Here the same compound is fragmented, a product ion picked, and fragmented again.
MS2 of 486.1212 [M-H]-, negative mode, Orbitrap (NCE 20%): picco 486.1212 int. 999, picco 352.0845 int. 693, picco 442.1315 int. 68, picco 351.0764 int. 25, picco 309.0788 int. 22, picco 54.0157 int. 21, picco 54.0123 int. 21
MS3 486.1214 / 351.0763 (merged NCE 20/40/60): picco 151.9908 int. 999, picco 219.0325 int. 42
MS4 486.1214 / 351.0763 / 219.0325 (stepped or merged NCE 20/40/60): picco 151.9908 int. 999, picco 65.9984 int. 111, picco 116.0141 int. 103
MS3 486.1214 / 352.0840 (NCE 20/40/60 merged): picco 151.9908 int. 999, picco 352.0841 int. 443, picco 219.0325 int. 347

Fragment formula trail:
C27H21ClN3O4-, minus C8H6O2 gives C19H15ClN3O2-
MolecularFormula: C27H22ClN3O4. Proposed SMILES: Cn1nc(C(=O)N(Cc2ccccc2)Cc2ccc(C(=O)O)cc2)c2c1-c1cc(Cl)ccc1OC2. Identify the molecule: Nidufexor.
